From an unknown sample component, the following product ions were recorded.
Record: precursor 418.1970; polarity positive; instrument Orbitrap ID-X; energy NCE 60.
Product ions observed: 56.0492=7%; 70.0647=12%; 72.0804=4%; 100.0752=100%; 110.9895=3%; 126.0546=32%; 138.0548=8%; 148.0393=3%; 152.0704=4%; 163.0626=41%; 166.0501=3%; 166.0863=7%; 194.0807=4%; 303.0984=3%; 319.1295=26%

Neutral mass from [M+H]+: 418.1970 - 1.0073 = 417.1897 Da.
Candidates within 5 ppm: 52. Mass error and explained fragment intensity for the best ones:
C19H29F2N3O3S -0.1 ppm, 100%
C21H27N3O6 -0.6 ppm, 99%
C20H33FNO3PS -1.3 ppm, 100%
C14H27N9O4S -2.3 ppm, 100%
C18H28FN3O7 -3.4 ppm, 99%
Result: C21H27N3O6 (-0.6 ppm, RDBE 10). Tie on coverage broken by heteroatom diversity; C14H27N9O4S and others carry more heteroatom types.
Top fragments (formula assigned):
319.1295 C16H19N2O5+, loss of C5H9NO
163.0626 C9H9NO2+, loss of C12H19N2O4
126.0546 C6H8NO2+, loss of C15H20N2O4
100.0752 C5H10NO+, loss of C16H18N2O5; methylene-morpholinium
70.0647 C4H8N+, loss of C17H20N2O6
The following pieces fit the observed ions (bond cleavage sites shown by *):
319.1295 *c1cc(=O)c(OC)cn1CC(=O)Nc1ccc(OC)c(OC)c1
126.0546 *c1cc(=O)c(OC)cn1*
100.0752 *CN1CCOCC1
In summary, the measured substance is COc1ccc(NC(=O)Cn2cc(OC)c(=O)cc2CN2CCOCC2)cc1OC, of composition C21H27N3O6.
